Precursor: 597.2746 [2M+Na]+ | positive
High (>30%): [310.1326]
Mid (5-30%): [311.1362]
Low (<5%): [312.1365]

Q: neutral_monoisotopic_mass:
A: 287.1434
Q: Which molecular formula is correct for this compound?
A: C16H18FN3O
Q: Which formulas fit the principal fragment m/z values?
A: 310.1326 C16H18FN3NaO+
Q: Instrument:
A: Bruker timsTOF Pro 2
Q: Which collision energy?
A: 40 eV
Q: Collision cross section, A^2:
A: 238.3
